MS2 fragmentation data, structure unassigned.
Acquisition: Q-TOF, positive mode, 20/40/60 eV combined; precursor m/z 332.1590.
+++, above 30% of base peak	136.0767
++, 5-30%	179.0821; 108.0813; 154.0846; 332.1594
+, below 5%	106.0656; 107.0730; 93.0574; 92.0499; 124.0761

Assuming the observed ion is [M+H]+, M is 332.1590 - 1.0073 = 331.1517 Da.
formula_candidates=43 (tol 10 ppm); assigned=C15H20F3N3O2; error=+2.9 ppm; rdbe=6
MS2 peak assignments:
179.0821 C9H11N2O2+, loss of C6H10F3N
154.0846 C6H11F3N+, loss of C9H10N2O2
108.0813 C7H10N+, loss of C8H11F3N2O2
For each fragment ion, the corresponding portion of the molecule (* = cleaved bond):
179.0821 *C(=O)NCc1ccc(C)n(C)c1=O
154.0846 *N1CCCC(C(F)(F)F)C1
Taken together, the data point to O=C(NCc1ccc(C)n(C)c1=O)N1CCCC(C(F)(F)F)C1 (C15H20F3N3O2).
